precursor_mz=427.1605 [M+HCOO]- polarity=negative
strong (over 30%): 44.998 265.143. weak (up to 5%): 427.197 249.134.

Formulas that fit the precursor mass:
C19H25F2N2O2P (+0.3 ppm), C19H26O8 (-1.2 ppm), C18H21F3N4O2 (+1.7 ppm); 47 CHNOPSFCl formulas within 5 ppm
Which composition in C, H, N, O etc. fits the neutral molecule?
C19H26O8
Predicted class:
Lipids and lipid-like molecules > Prenol lipids > Sesquiterpenoids
Can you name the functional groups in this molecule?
ester; alcohol; epoxide
Molecular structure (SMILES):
CC(=O)OCC12CC(OC(C)=O)C(C)=CC1OC1C(O)C(O)C2(C)C12CO2
Source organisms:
Magnolia denudata, Magnolia ovata, Magnolia acuminata
Instrument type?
Orbitrap ID-X
Energy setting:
30% (normalized)
